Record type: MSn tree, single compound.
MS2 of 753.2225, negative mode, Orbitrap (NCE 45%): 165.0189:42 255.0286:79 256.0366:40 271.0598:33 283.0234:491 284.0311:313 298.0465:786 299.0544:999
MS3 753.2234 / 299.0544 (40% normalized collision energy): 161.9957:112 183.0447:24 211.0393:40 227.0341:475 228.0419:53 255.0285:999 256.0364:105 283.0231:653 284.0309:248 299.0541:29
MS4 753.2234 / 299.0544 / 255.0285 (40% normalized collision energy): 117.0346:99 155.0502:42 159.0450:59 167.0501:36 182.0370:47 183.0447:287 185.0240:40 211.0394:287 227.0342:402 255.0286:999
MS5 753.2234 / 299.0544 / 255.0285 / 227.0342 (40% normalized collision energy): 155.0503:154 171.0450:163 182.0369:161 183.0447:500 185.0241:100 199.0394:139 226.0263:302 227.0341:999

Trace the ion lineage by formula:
C34H41O19-, minus C18H30O13 gives C16H11O6-, minus C2H4O gives C14H7O5-, minus CO gives C13H7O4-
Adduct: [M-H]-
Formula: C34H42O19
Class: Flavonoid glycosides
Np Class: Shikimates and Phenylpropanoids / Flavonoids
Smiles: COc1cc(O)c2c(=O)c(OC3OC(COC4OC(C)C(O)C(OC5OC(C)C(O)C(O)C5O)C4O)C(O)C(O)C3O)c(-c3ccc(O)cc3)oc2c1
Name: Catharticin
Main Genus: Rhamnus
